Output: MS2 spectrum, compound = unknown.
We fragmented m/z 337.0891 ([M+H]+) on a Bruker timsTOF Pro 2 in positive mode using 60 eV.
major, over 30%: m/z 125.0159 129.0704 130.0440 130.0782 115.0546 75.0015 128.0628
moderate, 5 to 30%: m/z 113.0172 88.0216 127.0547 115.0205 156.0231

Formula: C15H17ClN4OS
Smiles: n1nc(CC)sc1NC(=O)NC(c1ccc(Cl)cc1)C1CC1
